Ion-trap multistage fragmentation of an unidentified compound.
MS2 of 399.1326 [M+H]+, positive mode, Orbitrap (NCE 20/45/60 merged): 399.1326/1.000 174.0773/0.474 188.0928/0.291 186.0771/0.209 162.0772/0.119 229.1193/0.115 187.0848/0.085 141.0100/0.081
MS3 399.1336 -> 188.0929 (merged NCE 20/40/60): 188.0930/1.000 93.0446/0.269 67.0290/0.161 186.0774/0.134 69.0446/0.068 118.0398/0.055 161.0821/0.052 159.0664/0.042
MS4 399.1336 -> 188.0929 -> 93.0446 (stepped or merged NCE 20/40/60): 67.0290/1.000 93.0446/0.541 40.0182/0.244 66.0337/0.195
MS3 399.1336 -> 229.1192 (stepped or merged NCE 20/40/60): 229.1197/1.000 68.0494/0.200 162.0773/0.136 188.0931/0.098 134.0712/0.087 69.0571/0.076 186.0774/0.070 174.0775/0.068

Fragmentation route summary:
C19H20ClN6O2+ -(C10H10ClNO2)-> C9H10N5+ -(C4H5N3)-> C5H5N2+
C19H20ClN6O2+ -(C8H7ClO2)-> C11H13N6+
Formula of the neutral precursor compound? C19H19ClN6O2. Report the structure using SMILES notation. O=C(COc1ccc(Cl)cc1)N1CCN(c2cc(-n3cccn3)ncn2)CC1.
